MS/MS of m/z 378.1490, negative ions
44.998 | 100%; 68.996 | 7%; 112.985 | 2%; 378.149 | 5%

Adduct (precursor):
[M+HCOO]-
Elemental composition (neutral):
C17H23N3O2S
SMILES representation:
NC(=O)NCC1CCCN(C(=O)C2CCSc3ccccc32)C1
Instrument:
Orbitrap ID-X, MSn scans merged into one pseudo-MS2
Energy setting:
NCE 15/20/40/60 merged
